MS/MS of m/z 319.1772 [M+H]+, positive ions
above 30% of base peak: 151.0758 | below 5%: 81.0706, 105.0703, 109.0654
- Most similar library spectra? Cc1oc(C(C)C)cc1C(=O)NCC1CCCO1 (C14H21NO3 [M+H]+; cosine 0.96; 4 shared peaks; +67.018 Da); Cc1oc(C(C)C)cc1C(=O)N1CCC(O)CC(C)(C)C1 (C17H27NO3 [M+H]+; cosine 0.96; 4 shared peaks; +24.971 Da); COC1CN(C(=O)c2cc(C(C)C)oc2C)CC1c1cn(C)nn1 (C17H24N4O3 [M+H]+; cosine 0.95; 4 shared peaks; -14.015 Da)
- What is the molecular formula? C16H22N4O3
- Predicted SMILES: Cc1oc(C(C)C)cc1C(=O)N1CCOC(Cn2ccnn2)C1
- Which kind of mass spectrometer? Bruker timsTOF Pro 2
- Which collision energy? 40 eV
- Collision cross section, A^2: 175.7
